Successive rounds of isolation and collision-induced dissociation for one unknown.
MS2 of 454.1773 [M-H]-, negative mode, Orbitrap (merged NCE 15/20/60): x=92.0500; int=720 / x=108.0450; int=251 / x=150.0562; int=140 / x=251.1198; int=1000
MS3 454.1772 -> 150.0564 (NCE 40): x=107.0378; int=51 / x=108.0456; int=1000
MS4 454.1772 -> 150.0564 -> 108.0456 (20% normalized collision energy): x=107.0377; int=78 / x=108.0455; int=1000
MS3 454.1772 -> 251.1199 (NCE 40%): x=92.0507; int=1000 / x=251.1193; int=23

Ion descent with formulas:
C27H24N3O4- -(C19H16N2O2)-> C8H8NO2- -(C2H2O)-> C6H6NO-
C27H24N3O4- -(C11H9NO3)-> C16H15N2O-
Question: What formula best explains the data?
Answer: C27H25N3O4
Question: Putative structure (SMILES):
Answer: CC(=O)N1CC(C(=O)N2c3ccccc3CCC2C(=O)Nc2ccccc2)Oc2ccccc21
Question: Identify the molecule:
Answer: 1-(4-acetyl-3,4-dihydro-2H-1,4-benzoxazine-2-carbonyl)-N-phenyl-1,2,3,4-tetrahydroquinoline-2-carboxamide
